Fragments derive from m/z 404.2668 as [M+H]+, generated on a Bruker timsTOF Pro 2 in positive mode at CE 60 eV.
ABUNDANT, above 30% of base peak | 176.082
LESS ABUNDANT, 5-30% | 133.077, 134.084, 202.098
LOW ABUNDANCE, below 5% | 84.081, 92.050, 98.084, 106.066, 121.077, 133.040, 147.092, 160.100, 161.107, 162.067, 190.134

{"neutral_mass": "403.2583", "precursor_ion": "C21H34N5O3+", "fragments": "202.098 C11H12N3O+, 190.134 C11H16N3+, 176.082 C9H10N3O+, 134.084 C8H10N2+, 133.077 C8H9N2+", "formula": "C21H33N5O3", "rdbe": "8", "groups": "tertiary amine; aniline nitrogen; urea; pyridine; piperazine", "smiles": "CN1CCN(c2ccc(CNC(=O)N3CCOC4(CCOCC4)CC3)cn2)CC1", "name": "N-{[6-(4-methylpiperazin-1-yl)pyridin-3-yl]methyl}-3,7-dioxa-10-azaspiro[5.6]dodecane-10-carboxamide"}
